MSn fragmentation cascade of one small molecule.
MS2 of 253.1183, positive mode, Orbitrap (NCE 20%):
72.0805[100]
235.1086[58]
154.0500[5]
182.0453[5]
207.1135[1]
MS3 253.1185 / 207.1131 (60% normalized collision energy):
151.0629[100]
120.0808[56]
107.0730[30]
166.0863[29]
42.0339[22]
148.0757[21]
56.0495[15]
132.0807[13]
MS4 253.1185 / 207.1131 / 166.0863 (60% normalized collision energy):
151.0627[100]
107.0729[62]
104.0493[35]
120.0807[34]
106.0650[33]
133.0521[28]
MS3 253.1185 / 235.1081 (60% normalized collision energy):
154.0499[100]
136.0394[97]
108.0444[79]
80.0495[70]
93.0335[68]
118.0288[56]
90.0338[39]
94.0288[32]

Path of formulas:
C12H17N2O4+, minus CH2O2 gives C11H15N2O2+, minus C2H3N gives C9H12NO2+
C12H17N2O4+, minus H2O gives C12H15N2O3+
Question: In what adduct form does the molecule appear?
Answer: [M+H]+
Question: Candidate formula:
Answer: C12H16N2O4
Question: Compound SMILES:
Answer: Cc1nc(C(=O)N(C)CC(C)O)ccc1C(=O)O
